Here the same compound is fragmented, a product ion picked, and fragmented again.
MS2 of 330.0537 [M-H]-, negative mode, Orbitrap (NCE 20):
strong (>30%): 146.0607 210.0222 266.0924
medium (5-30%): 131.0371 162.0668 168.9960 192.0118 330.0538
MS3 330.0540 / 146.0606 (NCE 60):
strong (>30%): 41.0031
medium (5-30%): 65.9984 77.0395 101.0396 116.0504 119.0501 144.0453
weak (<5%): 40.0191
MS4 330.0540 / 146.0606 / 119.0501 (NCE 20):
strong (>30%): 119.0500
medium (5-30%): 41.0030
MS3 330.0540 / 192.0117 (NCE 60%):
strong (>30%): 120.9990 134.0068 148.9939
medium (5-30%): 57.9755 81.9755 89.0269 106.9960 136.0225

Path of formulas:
C15H12N3O4S-, minus C6H4N2O3S gives C9H8NO-, minus CHN gives C8H7O-
C15H12N3O4S-, minus C6H6N2O2 gives C9H6NO2S-
{"formula": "C15H13N3O4S", "smiles": "CN1C(C(=O)Nc2ccccn2)=C(O)c2ccccc2S1(=O)=O", "name": "piroxicam"}
